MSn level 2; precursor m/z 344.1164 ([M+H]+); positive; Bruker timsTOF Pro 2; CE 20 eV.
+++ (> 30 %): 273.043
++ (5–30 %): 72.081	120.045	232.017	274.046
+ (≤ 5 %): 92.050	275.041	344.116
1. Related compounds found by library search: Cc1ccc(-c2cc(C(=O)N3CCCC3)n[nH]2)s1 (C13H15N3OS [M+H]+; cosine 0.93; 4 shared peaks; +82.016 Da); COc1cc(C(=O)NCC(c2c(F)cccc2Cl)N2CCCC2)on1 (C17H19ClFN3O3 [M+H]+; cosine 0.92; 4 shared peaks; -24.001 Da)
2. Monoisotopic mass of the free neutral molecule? 343.1088
3. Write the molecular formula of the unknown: C18H18ClN3O2
4. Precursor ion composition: C18H19ClN3O2+
5. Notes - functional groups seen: amide, benzene ring, pyridine, pyrrolidine, aryl chloride
6. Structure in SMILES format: Cc1ncccc1C(=O)Nc1cc(Cl)ccc1C(=O)N1CCCC1
